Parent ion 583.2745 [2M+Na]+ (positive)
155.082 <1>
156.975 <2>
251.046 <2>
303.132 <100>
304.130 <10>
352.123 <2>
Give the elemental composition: C14H20N2O4
Q: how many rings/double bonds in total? 6
Which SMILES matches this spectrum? c1(CO)cc(C2CN(C(=O)C3CCC(C)(C)O3)C2)no1
Which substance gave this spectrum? {3-[1-(5,5-dimethyloxolane-2-carbonyl)azetidin-3-yl]-1,2-oxazol-5-yl}methanol
Which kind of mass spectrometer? Bruker timsTOF Pro 2
Which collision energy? 60 eV
CCS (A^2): 242.9
